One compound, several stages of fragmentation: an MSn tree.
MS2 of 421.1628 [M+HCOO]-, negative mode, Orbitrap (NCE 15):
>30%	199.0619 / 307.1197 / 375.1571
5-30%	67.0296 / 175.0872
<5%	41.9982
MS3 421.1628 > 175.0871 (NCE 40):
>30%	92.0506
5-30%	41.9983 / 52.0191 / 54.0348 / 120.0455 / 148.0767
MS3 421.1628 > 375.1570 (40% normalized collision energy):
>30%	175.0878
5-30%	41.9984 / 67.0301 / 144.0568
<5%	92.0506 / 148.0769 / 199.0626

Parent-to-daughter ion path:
C21H21N6O4- -(C11H10N4O3)-> C10H11N2O-
C21H21N6O4- -(CH2O2)-> C20H19N6O2-
What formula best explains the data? C20H20N6O2. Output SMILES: O=C(NCc1cccnc1-n1ccnc1)Nc1cccc(C(=O)NC2CC2)c1.
